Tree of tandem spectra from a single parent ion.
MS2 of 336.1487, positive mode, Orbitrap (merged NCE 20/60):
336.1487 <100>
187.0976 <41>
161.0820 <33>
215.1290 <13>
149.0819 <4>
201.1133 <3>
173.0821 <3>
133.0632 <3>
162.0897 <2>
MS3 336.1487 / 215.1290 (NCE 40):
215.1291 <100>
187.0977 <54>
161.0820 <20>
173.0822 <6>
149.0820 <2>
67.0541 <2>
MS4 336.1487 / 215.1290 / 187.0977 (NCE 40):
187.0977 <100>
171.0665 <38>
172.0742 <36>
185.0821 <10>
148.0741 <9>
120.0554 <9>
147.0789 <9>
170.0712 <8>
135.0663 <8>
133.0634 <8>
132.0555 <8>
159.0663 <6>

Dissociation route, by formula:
C15H22N5O2S+, minus C3H7NO2S gives C12H15N4+, minus C2H4 gives C10H11N4+
Q: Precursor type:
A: [M+H]+
Q: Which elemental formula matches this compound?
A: C15H21N5O2S
Q: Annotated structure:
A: Cn1c(N2CCCC(NS(=O)(=O)C3CC3)C2)nc2cccnc21
